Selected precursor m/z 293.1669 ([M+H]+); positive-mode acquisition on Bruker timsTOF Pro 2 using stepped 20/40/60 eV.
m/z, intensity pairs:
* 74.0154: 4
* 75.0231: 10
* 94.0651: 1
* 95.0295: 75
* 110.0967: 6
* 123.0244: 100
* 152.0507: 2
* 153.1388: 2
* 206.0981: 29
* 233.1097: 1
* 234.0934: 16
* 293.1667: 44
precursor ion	C16H22FN2O2+
formula	C16H21FN2O2
rdbe	7
groups	amide; benzene ring; piperidine; aryl fluoride
smiles	CCCNC(=O)C1CCN(C(=O)c2cccc(F)c2)CC1
